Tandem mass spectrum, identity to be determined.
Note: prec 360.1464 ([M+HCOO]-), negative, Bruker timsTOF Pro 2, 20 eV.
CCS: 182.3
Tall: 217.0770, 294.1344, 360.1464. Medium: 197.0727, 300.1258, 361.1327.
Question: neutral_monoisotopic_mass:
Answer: 315.1495
Question: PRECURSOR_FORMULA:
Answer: C17H19FN5O3-
Question: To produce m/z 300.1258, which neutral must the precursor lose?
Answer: C2H4O2
Question: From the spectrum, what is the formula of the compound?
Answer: C16H18FN5O
Question: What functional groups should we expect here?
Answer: alcohol; aniline nitrogen; nitrile; benzene ring; piperidine; aryl fluoride
Question: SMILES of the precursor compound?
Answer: c1c(C#N)ccc(N2CCCC(O)(Cc3nncn3C)C2)c1F
